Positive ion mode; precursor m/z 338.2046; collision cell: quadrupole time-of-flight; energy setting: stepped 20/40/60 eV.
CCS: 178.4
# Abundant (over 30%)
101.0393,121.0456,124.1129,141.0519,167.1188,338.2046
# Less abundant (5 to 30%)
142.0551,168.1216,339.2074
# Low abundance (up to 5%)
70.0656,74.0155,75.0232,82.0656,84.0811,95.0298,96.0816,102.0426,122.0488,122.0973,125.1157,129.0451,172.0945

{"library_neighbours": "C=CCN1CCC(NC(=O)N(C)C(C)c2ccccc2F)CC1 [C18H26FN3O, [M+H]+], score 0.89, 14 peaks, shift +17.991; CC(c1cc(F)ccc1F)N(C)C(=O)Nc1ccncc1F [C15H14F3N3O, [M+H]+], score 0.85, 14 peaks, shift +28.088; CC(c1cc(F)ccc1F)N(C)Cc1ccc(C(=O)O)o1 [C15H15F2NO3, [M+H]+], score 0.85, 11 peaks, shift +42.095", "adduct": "[M+H]+", "formula": "C18H25F2N3O", "fragments": "167.1188 C9H15N2O+, 141.0519 C8H7F2+, 124.1129 C8H14N+, 96.0816 C6H10N+, 75.0232 C6H3+", "smiles": "CC(c1cc(F)ccc1F)N(C)C(=O)NC1CCN(C2CC2)CC1"}
